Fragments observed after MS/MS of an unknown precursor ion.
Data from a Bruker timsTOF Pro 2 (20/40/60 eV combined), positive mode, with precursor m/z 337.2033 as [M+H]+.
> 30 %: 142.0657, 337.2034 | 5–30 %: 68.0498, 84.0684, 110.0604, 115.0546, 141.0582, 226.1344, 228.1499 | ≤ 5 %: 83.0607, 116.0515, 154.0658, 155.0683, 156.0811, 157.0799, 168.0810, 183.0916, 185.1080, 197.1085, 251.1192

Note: [M+H]+ assumed; M = 337.2033 - 1.0073 = 336.1960 Da.
Only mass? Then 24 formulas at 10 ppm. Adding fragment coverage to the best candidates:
C17H25FN4O2 -0.4 ppm, 91%
C20H24N4O +3.0 ppm, 96%
C17H28N4OS -7.0 ppm, 90%
Of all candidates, C20H24N4O explains the product ions best (+3.0 ppm, RDBE 11).
My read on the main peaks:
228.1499 C14H18N3+, loss of C6H7NO
226.1344 C14H16N3+, loss of C6H9NO
142.0657 C10H8N+, loss of C10H17N3O
141.0582 C10H7N+, loss of C10H18N3O
110.0604 C6H8NO+, loss of C14H17N3
84.0684 C4H8N2+, loss of C16H17N2O
68.0498 C4H6N+, loss of C16H19N3O
Explained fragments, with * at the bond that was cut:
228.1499 *N1CCN(Cc2cccc3cccnc23)CC1
226.1344 *N1CCN(Cc2cccc3cccnc23)CC1
142.0657 *Cc1cccc2cccnc12
141.0582 *Cc1cccc2cccnc12
Final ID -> Cc1noc(C)c1CN1CCN(Cc2cccc3cccnc23)CC1 | C20H24N4O
